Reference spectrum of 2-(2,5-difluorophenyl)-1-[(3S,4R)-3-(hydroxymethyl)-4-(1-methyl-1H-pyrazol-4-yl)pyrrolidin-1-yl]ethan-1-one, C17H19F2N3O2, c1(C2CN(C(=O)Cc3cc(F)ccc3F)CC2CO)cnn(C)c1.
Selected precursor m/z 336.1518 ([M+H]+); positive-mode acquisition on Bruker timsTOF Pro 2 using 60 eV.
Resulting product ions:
S [> 30 %]: m/z 127.036
M [5–30 %]: m/z 80.050,83.061,94.066,95.061,101.020,107.030,132.069,135.092
W [≤ 5 %]: m/z 77.039,121.077,153.103
CCS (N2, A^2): 179.0
